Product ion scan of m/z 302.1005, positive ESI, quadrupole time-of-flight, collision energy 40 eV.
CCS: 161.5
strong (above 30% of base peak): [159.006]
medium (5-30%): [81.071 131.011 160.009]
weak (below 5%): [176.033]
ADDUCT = [M+H]+
NEUTRAL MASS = 301.0926
FORMULA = C14H14F3NO3
PRECURSOR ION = C14H15F3NO3+
FRAGMENTS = 176.033 C7H5F3NO+; 131.011 C6H2F3+; 81.071 C6H9+
SMILES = C1CC(NC(=O)c2ccc(F)c(F)c2F)CCC1C(=O)O
